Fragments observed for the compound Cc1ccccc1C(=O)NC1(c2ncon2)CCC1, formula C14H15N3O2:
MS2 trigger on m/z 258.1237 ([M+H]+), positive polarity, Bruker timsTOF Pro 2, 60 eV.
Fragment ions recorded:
65.0392/11  91.0547/100  119.0504/6
CCS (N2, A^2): 155.0
